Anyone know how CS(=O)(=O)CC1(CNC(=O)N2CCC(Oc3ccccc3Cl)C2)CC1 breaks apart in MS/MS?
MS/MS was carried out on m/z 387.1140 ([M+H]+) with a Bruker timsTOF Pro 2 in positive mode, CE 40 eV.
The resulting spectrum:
STRONG [>30%]: m/z 224.048,198.068,196.016,195.021,153.010,146.073
MEDIUM [5-30%]: m/z 181.042,167.026,145.065,141.011,126.995,125.015,70.066
WEAK [<5%]: m/z 147.047,131.049,117.070,113.016,111.000,99.000,96.045
CCS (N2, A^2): 185.5
